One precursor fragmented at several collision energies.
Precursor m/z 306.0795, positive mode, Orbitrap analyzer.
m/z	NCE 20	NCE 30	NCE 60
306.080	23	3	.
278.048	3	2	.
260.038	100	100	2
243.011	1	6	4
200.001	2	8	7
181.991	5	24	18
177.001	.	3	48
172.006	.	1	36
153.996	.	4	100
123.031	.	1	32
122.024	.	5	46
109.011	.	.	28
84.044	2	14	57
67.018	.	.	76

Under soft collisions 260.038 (C13H10NO3S+) leads; under hard collisions 153.996 (C6H4NO2S+) leads.
ADDUCT	[M+H]+
FRAGMENTS	260.038 C13H10NO3S+; 181.991 C7H4NO3S+; 172.006 C6H6NO3S+; 153.996 C6H4NO2S+; 123.031 C6H5NO2+; 122.024 C6H4NO2+; 109.011 C6H5S+
FORMULA	C15H15NO4S
SMILES	O(CC)C(=O)c1c(C)[nH]c(=O)c(Sc2ccccc2)c1O
